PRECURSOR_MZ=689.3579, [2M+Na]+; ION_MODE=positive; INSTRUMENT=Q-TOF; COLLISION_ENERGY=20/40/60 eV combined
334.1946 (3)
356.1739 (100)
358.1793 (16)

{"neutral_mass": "333.1841", "formula": "C21H23N3O", "fragments": "356.1739 C21H23N3NaO+"}
